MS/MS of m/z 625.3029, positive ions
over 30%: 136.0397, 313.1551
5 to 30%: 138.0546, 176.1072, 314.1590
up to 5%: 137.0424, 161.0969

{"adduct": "[2M+H]+", "formula": "C18H20N2O3", "rdbe": "10", "smiles": "COc1cccc(C2CCCN2C(=O)c2ccc(=O)n(C)c2)c1", "instrument": "Bruker timsTOF Pro 2", "collision_energy": "20/40/60 eV combined", "ccs": "254.0"}
